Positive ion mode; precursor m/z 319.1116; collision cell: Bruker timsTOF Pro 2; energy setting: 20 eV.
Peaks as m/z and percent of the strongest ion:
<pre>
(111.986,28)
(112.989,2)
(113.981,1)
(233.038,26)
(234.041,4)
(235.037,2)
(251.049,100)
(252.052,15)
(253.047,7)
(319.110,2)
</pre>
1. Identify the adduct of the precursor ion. [M+H]+
2. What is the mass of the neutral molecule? 318.1038
3. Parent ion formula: C16H19N2O3S+
4. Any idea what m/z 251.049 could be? C11H11N2O3S+
5. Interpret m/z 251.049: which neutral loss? C5H8
6. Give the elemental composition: C16H18N2O3S
7. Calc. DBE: 9
8. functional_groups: amide; methoxy; benzene ring; thiazole
9. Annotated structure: COc1ccc(NC(=O)c2cscn2)cc1OC1CCCC1
